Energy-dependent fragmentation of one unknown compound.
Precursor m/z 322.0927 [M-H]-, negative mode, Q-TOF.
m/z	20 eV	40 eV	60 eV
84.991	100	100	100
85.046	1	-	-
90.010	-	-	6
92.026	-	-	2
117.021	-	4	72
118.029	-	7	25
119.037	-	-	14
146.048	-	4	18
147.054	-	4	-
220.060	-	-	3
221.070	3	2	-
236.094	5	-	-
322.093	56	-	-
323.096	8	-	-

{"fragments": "146.048 C6H4N5-, 117.021 C5HN4-, 84.991 CF3O-", "formula": "C14H12F3N5O", "smiles": "CN(Cc1ccccc1OC(F)(F)F)c1ncnc2nc[nH]c12"}
